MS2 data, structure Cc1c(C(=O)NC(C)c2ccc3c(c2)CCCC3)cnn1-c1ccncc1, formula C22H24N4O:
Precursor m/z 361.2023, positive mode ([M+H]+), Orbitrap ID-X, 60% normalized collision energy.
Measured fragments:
203.0929|31.1 <C10H11N4O+>
188.0820|4.6 <C10H10N3O+>
186.0663|27.0 <C10H8N3O+>
159.1169|4.5 <C12H15+>
145.0396|100.0
131.0604|5.5
130.0652|4.0 <C9H8N+>
121.0396|6.6
120.0444|5.7
119.0604|7.0
117.0699|5.9 <C9H9+>
95.0603|5.4
